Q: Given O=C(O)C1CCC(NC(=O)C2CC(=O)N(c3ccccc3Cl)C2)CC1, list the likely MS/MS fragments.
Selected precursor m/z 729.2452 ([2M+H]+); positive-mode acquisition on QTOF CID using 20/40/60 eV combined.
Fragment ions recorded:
# strong (30-100%)
365.1269
# medium (5-30%)
347.1162 222.0343 140.0265 135.0810 126.0919
CCS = 257.4
